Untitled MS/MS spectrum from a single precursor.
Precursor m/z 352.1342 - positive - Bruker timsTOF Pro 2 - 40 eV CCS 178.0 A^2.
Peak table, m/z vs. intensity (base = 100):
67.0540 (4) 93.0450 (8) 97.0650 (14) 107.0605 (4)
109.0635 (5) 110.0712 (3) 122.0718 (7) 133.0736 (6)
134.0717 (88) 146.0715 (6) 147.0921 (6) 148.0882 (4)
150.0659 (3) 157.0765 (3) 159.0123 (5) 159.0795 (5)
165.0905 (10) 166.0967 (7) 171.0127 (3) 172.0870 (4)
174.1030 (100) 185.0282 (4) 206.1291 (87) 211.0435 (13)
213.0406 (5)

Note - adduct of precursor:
[M+H]+
neutral_monoisotopic_mass:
351.1262
Elemental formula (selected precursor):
C16H20ClFN5O+
Empirical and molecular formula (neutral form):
C16H19ClFN5O
Sum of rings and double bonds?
9
Detected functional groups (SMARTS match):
methoxy, pyridine, pyrrolidine, pyrimidine, aryl fluoride, aryl chloride
Assigned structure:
COC1CC(CNc2ncc(Cl)cc2F)N(c2cc(C)ncn2)C1
